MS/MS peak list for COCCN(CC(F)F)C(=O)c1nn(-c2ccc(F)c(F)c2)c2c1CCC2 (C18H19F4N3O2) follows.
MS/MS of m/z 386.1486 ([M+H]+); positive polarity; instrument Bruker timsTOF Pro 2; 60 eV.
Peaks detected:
mz,intensity
113.0201,11
140.0311,7
153.0388,100
178.0464,6
179.0497,6
191.0419,14
192.0620,5
204.0553,5
219.0729,12
220.0637,5
245.0519,6
247.0681,72
Collision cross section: 185.7
